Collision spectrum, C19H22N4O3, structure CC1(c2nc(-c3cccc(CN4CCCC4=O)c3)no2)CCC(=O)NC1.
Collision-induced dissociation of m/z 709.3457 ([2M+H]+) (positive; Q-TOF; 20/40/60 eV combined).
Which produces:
strong (>30%): 355.178 [C19H23N4O3+]
medium (5-30%): 270.125 [C15H16N3O2+]
weak (<5%): 216.116
